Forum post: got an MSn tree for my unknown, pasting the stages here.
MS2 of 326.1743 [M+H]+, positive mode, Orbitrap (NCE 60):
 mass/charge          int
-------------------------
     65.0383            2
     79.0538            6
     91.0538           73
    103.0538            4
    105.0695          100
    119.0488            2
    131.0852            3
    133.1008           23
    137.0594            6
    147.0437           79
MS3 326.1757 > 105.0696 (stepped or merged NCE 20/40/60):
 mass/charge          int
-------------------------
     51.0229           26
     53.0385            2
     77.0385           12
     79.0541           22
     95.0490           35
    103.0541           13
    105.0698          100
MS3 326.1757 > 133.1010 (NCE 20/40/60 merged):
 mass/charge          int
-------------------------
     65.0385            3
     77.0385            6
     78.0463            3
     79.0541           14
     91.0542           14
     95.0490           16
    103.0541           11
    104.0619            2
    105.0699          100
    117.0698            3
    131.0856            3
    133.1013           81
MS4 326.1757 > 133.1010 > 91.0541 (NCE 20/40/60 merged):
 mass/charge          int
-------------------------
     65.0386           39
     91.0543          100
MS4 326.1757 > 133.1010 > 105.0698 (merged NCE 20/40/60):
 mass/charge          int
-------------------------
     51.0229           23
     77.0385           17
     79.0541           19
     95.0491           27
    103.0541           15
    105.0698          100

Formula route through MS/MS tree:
C20H24NO3+ -(C12H15NO3)-> C8H9+
C20H24NO3+ -(C10H11NO3)-> C10H13+ -(C3H6)-> C7H7+
C20H24NO3+ -(C10H11NO3)-> C10H13+ -(C2H4)-> C8H9+
Formula	C20H23NO3
Smiles	CCc1ccc(CCNC(=O)c2ccc(C3(O)COC3)cc2)cc1
